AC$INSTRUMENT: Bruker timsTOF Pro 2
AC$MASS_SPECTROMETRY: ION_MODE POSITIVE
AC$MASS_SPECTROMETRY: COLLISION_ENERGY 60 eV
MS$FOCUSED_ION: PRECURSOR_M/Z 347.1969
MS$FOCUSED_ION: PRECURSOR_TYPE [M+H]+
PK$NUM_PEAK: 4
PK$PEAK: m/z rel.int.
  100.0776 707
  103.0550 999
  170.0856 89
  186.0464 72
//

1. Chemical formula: C19H26N2O4
2. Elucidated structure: O=C(CCc1ccc(C(=O)O)cc1)N1CCN(C(=O)C(C)(C)C)CC1
3. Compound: 4-{3-[4-(2,2-dimethylpropanoyl)piperazin-1-yl]-3-oxopropyl}benzoic acid
